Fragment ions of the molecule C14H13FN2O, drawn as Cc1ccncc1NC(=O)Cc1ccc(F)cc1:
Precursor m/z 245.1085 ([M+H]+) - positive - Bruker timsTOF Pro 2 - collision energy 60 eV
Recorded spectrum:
MAJOR, > 30 %: 80.050,82.066,83.030,92.050,109.045,109.077. MODERATE, 5–30 %: 65.039,67.043,94.053,107.062,108.069,135.056. MINOR, ≤ 5 %: 68.051,79.043,89.039,110.061.
